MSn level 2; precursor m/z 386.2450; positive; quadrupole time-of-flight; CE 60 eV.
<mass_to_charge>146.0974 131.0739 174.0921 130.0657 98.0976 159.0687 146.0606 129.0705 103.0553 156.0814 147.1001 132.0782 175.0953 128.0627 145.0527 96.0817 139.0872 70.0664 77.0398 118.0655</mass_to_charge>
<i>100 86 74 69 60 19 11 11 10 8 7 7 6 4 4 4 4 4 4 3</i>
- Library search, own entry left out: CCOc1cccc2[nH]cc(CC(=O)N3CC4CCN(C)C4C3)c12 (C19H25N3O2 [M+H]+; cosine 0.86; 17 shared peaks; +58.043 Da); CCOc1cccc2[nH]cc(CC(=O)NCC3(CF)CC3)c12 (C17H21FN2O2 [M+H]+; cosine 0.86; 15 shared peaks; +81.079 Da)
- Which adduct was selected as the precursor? [M+H]+
- Possible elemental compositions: C22H31N3O3 (+3.1 ppm), C18H35F3NO2P (+5.1 ppm), C27H31NO (-7.4 ppm); 43 CHNOPSFCl formulas within 10 ppm
- Determine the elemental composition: C22H31N3O3
- What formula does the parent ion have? C22H32N3O3+
- Major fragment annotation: 174.0921 C11H12NO+, 146.0974 C10H12N+, 131.0739 C9H9N+, 130.0657 C9H8N+, 98.0976 C6H12N+
- Which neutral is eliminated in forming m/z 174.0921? C11H20N2O2
- Informative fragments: 130.0657 = indolylmethyl (quinolinium)
- Proposed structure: CCOc1cccc2[nH]cc(CC(=O)NC3CCN(CC4CCOC4)CC3)c12
